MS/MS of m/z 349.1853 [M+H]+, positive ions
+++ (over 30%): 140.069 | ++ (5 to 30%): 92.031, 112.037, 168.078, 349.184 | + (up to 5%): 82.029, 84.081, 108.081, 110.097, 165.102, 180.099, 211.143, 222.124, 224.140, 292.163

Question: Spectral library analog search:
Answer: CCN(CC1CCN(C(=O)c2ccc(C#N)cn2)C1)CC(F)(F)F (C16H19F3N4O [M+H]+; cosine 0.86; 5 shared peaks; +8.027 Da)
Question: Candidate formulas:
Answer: C15H23F3N4O2 (+2.0 ppm), C17H24N4O4 (-5.0 ppm), C14H27F3O6 (+5.9 ppm), C20H28O3S (+6.1 ppm), C18H30F2S2 (+6.7 ppm); 44 CHNOPSFCl formulas within 10 ppm
Question: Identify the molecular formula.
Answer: C15H23F3N4O2
Question: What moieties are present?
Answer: tertiary amine, pyrrolidine, pyrimidine, trifluoromethyl
Question: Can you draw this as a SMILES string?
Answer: CCN(CC1CCN(c2cc(=O)n(C)c(=O)n2C)C1)CC(F)(F)F
Question: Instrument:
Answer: Bruker timsTOF Pro 2
Question: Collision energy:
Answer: 40 eV
Question: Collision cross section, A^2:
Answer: 173.2
